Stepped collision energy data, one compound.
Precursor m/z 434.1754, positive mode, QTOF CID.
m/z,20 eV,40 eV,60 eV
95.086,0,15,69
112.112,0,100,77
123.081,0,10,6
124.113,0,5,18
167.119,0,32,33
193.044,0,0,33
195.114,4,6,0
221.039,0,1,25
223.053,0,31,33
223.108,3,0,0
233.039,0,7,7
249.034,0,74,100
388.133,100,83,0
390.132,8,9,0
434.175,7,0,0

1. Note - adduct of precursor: [M+H]+
2. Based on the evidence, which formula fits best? C21H27N3O5S
3. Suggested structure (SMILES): CCOC(=O)c1c(NC(=O)CN2C(=O)NC3(CCC(C)CC3)C2=O)sc2c1CCC2
